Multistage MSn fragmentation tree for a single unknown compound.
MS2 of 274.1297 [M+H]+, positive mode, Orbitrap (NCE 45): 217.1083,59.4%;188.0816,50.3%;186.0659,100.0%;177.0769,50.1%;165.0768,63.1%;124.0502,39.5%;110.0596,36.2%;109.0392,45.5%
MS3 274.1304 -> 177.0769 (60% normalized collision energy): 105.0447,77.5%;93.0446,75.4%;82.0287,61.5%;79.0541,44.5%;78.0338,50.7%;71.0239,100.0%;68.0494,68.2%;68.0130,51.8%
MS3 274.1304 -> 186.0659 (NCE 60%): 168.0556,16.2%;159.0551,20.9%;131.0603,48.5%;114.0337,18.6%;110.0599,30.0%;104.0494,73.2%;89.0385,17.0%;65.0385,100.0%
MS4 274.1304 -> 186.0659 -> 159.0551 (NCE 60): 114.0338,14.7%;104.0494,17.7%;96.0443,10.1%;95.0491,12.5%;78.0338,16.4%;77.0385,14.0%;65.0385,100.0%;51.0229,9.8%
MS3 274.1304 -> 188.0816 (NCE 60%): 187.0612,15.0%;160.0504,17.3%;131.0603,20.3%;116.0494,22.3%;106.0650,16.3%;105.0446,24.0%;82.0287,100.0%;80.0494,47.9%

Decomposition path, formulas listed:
C13H16N5O2+ -(C5H7NO)-> C8H9N4O+
C13H16N5O2+ -(C3H8N2O)-> C10H8N3O+ -(CHN)-> C9H7N2O+
C13H16N5O2+ -(C3H6N2O)-> C10H10N3O+
Q: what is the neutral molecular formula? C13H15N5O2
Connectivity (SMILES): Cc1noc2ncnc(N3CCC4(CNC(=O)C4)C3)c12
